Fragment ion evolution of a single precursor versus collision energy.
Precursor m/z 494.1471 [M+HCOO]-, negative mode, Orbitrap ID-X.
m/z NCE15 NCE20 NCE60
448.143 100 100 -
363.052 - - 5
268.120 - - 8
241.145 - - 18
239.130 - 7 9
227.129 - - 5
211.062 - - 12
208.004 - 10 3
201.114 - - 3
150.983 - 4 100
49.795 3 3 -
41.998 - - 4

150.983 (C5H2F3S-) becomes the base peak at high energy, while 448.143 (C21H21F3N5OS-) holds that role at low energy.
Fragments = 448.143 C21H21F3N5OS-; 241.145 C14H17N4-; 211.062 C11H7N4O-; 150.983 C5H2F3S-
Formula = C21H22F3N5OS
Smiles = FC(F)(F)c1ccc(C(=O)N2CCC3(C2)Nc2cccnc2N=C3NC2CCCC2)s1
